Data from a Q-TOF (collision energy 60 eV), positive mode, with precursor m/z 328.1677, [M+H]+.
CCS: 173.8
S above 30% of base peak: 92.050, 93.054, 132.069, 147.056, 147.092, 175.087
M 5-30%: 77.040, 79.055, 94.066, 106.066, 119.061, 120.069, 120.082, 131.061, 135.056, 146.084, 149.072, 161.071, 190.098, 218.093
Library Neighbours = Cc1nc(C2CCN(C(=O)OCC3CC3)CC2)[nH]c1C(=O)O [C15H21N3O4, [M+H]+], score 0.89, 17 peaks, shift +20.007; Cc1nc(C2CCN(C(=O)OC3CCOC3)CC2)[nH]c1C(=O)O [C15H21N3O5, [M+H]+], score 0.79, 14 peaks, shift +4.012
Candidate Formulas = C15H22FN3O4 (+3.0 ppm), C15H25N3O3S (-3.8 ppm), C15H22F5NO (-5.3 ppm), C11H24F2N5O2P (-9.6 ppm); 36 CHNOPSFCl formulas within 10 ppm
Formula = C15H22FN3O4
Precursor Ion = C15H23FN3O4+
Fragments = 146.084 C9H10N2+, 120.082 C5H11FNO+, 119.061 C7H7N2+, 94.066 C3H9FNO+, 92.050 C3H7FNO+
Smiles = c1(C(=O)OCC)[nH]c(C2CCN(C(=O)OCCF)CC2)nc1C
Name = 2-fluoroethyl 4-[5-(ethoxycarbonyl)-4-methyl-1H-imidazol-2-yl]piperidine-1-carboxylate
